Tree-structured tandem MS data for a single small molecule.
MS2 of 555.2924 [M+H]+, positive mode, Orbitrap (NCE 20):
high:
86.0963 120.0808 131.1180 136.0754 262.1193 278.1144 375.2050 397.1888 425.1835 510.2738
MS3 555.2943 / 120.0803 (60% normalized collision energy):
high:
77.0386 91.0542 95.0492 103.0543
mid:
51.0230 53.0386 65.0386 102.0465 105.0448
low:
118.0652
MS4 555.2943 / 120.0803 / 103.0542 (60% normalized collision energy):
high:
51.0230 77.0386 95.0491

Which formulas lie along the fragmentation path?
C28H39N6O6+, minus C20H29N5O6 gives C8H10N+, minus H3N gives C8H7+
Top-ranked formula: C28H38N6O6
Identify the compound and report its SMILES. CC(C)CC(NC(=O)C(Cc1ccccc1)NC(=O)CNC(=O)CNC(=O)C(N)Cc1ccc(O)cc1)C(N)=O
Which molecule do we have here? Leu-Enkephalin amide
